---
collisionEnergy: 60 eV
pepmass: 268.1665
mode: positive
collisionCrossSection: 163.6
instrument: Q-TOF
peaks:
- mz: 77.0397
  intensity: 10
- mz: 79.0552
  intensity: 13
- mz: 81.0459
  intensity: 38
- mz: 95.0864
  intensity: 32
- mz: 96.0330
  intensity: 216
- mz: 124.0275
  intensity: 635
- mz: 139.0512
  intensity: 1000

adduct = [M+H]+
neutral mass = 267.1583
formula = C13H21N3O3
smiles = COc1cc(C(=O)NCC2CCCCC2O)nn1C
name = N-{[(1S,2R)-2-hydroxycyclohexyl]methyl}-5-methoxy-1-methyl-1H-pyrazole-3-carboxamide
